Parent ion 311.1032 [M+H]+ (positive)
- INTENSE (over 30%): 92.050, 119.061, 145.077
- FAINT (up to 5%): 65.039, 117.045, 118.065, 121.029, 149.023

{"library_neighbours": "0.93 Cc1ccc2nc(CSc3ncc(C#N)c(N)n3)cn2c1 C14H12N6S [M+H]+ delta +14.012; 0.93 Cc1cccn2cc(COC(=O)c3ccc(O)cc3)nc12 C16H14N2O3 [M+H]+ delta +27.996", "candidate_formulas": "C17H14N2O4 (+1.8 ppm), C12H14F4N2O3 (+6.0 ppm), C15H11FN6O (-6.2 ppm), C6H15F4N6O2P (+9.4 ppm); 59 CHNOPSFCl formulas within 10 ppm", "formula": "C17H14N2O4", "fragments": "145.077 C9H9N2+; 121.029 C7H5O2+; 119.061 C7H7N2+; 117.045 C7H5N2+; 65.039 C5H5+", "groups": "ester; benzene ring; pyridine; imidazole", "smiles": "Cc1ccc2nc(COC(=O)c3ccc4c(c3)OCO4)cn2c1", "instrument": "Bruker timsTOF Pro 2", "collision_energy": "60 eV", "ccs": "174.7"}
